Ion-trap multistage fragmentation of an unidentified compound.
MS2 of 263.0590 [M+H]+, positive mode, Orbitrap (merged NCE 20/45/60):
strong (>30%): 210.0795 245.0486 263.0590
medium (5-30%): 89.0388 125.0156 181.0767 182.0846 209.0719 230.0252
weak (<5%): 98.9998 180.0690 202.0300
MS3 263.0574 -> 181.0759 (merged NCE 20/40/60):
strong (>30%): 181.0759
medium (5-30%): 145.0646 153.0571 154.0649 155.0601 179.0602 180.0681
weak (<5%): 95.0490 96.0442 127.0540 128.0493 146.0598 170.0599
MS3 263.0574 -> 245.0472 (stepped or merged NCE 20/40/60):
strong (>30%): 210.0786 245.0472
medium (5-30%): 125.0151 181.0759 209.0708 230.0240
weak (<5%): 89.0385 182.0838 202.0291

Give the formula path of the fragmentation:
C13H12ClN2O2+ -(CH3ClO2)-> C12H9N2+
C13H12ClN2O2+ -(H2O)-> C13H10ClN2O+
Which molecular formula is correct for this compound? C13H11ClN2O2
Name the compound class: Pyridinecarboxylic acids and derivatives
SMILES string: Cc1c(Cl)cccc1Nc1ncccc1C(=O)O
Assigned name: Clonixin
